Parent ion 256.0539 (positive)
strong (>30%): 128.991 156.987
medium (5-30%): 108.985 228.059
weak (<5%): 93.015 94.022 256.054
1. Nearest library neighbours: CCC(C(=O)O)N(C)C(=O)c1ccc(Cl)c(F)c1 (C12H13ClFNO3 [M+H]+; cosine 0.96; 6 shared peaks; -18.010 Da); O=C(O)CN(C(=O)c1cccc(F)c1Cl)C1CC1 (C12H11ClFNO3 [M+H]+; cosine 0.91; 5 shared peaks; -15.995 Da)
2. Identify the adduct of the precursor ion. [M+H-CH3OH]+
3. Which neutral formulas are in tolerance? C8H12F3N3O5 (-0.2 ppm), C12H7F2N7 (-0.9 ppm), C13H15ClFNO3 (+1.4 ppm), C22H9N (-2.3 ppm); 40 CHNOPSFCl formulas within 10 ppm
4. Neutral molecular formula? C13H15ClFNO3
5. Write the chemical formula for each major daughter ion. 228.059 C11H12ClFNO+; 156.987 C7H3ClFO+; 128.991 C6H3ClF+
6. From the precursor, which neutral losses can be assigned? CO (carbon monoxide) to 228.059
7. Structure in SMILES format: COC(=O)C(C)(C)CNC(=O)c1cccc(F)c1Cl
8. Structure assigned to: methyl 3-[(2-chloro-3-fluorophenyl)formamido]-2,2-dimethylpropanoate
9. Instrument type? Bruker timsTOF Pro 2
10. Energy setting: 20/40/60 eV combined
11. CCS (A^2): 160.0
